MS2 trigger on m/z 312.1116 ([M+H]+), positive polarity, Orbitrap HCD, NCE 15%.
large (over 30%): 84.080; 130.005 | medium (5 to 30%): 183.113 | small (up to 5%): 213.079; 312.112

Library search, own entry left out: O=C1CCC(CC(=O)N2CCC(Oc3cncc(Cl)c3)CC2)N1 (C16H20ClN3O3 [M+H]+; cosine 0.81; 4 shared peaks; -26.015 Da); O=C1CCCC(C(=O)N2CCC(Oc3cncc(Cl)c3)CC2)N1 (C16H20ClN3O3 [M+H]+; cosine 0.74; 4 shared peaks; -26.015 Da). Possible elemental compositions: C14H18ClN3O3 (+2.1 ppm), C13H18N3O4P (+2.7 ppm), C12H20ClF2N3S (+2.8 ppm), C13H23Cl2NO3 (-3.8 ppm); 19 CHNOPSFCl formulas within 5 ppm. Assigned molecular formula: C14H18ClN3O3. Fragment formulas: 183.113 C9H15N2O2+, 130.005 C5H5ClNO+, 84.080 C5H10N+. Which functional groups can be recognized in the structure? amide, pyridine, piperidine, aryl chloride. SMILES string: CC(=O)NCC(=O)N1CCC(Oc2ccncc2Cl)CC1.
